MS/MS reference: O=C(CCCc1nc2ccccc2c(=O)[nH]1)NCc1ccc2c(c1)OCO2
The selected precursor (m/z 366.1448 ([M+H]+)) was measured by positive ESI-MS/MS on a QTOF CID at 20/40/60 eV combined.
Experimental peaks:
77.040, 6 C6H5+; 79.056, 2 C6H7+; 105.034, 4 C7H5O+; 135.045, 100 C8H7O2+; 187.088, 18 C11H11N2O+; 215.082, 25 C12H11N2O2+; 366.145, 36 C20H20N3O4+
